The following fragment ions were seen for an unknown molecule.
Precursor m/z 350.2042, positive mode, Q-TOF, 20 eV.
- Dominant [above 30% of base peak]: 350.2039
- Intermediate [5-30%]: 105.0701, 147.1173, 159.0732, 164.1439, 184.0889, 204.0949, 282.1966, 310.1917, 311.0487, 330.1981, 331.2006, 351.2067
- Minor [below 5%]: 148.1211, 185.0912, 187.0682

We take [M+H]+, so the intact neutral weighs 350.2042 - 1.0073 = 349.1969 Da.
28 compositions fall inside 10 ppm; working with C19H25F2N3O (+1.0 ppm; RDBE 8).
Product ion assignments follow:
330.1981 C19H25FN3O+, loss of hydrogen fluoride (FH)
282.1966 C18H24N3+, loss of CH2F2O
204.0949 C8H12F2N3O+, loss of C11H14
184.0889 C8H11FN3O+, loss of C11H15F
147.1173 C11H15+, loss of C8H11F2N3O
The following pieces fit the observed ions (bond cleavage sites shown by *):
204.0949 *NC(=O)Cc1c(C)nn(C(F)F)c1C
147.1173 *CC(C)(C)c1cccc(C)c1
Conclusion: 2-[1-(difluoromethyl)-3,5-dimethyl-1H-pyrazol-4-yl]-N-[2-methyl-2-(3-methylphenyl)propyl]acetamide, C19H25F2N3O, Cc1cccc(C(C)(C)CNC(=O)Cc2c(C)nn(C(F)F)c2C)c1.
